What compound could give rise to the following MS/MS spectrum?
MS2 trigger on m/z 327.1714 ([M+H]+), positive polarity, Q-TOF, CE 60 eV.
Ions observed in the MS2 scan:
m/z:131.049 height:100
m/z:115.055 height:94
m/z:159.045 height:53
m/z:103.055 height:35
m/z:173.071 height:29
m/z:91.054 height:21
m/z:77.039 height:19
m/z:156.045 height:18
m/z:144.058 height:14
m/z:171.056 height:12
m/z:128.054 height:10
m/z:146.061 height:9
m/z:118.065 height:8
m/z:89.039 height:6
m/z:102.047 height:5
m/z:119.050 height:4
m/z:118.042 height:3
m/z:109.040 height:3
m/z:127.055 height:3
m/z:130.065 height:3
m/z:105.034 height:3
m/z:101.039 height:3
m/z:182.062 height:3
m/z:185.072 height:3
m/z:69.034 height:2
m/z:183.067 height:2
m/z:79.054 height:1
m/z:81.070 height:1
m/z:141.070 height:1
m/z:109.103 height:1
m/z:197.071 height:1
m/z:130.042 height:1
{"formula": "C19H22N2O3", "groups": "benzene ring", "smiles": "C1COC(C(C)(C)C)C1c1nnc(C2=Cc3ccccc3OC2)o1"}
